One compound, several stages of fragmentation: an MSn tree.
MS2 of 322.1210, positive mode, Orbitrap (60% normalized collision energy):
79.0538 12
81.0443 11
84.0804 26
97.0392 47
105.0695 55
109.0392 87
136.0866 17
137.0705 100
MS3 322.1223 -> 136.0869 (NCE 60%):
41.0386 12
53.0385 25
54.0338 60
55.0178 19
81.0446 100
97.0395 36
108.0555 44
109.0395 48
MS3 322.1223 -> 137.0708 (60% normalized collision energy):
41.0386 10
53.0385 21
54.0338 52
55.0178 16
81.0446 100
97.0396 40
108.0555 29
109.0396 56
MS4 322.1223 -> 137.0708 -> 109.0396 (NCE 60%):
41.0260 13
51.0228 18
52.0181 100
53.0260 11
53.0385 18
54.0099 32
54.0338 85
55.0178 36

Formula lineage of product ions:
C15H20N3O3S+ -(C8H10O3S)-> C7H10N3+
C15H20N3O3S+ -(C8H11NO2S)-> C7H9N2O+ -(C2H4)-> C5H5N2O+
Which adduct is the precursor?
[M+H]+
Assigned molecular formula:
C15H19N3O3S
Structure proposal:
Cc1ccc(S(=O)(=O)NCCCn2ncccc2=O)c(C)c1
